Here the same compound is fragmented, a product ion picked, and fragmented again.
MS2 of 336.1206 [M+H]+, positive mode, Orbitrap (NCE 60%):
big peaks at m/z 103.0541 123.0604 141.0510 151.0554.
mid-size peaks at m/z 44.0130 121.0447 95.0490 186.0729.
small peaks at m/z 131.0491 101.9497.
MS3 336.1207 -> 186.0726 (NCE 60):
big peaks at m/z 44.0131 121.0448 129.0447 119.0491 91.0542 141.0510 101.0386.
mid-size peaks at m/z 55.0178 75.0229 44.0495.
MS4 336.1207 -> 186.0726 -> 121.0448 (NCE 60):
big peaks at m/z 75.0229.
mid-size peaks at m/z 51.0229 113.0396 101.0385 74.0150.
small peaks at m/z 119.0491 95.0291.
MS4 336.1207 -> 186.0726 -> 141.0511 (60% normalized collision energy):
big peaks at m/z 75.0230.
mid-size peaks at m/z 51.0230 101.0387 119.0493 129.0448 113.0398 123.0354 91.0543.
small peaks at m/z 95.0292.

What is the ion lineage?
C18H17F3NO2+ -(C9H7FO)-> C9H10F2NO+ -(CH4FNO)-> C8H6F+
C18H17F3NO2+ -(C9H7FO)-> C9H10F2NO+ -(CH3NO)-> C8H7F2+
formula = C18H16F3NO2
smiles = CC(C(=O)NC1CCOc2c(F)cccc21)c1c(F)cccc1F
